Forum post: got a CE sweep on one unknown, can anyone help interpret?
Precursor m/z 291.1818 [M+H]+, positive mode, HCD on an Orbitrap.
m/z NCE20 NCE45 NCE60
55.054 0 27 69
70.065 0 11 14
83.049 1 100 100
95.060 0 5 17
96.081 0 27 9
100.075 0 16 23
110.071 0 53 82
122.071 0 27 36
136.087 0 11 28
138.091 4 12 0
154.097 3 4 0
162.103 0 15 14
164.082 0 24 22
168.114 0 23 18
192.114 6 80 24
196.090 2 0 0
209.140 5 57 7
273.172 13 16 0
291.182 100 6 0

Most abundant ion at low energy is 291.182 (C15H23N4O2+); at high energy it is 83.049 (C5H7O+).
Q: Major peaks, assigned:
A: 192.114 C10H14N3O+; 168.114 C8H14N3O+; 164.082 C8H10N3O+; 162.103 C9H12N3+; 138.091 C8H12NO+; 136.087 C7H10N3+; 122.071 C6H8N3+; 110.071 C5H8N3+
Q: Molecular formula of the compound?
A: C15H22N4O2
Q: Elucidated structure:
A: Cc1nccc(NC2COCCC2NC(=O)C2CC2C)n1
